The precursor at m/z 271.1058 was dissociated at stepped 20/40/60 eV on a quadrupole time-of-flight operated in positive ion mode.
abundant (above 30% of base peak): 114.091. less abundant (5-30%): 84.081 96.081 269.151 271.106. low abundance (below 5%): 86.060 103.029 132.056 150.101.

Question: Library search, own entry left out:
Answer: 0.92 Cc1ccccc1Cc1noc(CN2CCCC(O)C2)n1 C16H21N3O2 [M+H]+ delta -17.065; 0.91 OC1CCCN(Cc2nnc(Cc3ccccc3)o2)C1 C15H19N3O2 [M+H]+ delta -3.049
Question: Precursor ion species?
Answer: [M+Na]+
Question: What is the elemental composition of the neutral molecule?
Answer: C13H16N2O3
Question: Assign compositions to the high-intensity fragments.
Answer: 114.091 C6H12NO+, 103.029 C6H3N2+, 96.081 C6H10N+, 84.081 C5H10N+
Question: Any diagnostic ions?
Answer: 84.081 = tetrahydropyridinium (piperidine type)
Question: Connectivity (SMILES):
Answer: c1ccc(-c2cc(CN3CCCC(O)C3)no2)o1
